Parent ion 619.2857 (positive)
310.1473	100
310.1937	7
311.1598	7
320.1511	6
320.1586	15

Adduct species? [2M+H]+. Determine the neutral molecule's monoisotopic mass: 309.1399. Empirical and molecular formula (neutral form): C16H23NO3S. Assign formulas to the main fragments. 310.1473 C16H24NO3S+. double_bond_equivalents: 6. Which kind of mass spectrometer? Bruker timsTOF Pro 2. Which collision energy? 20 eV. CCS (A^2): 240.0.
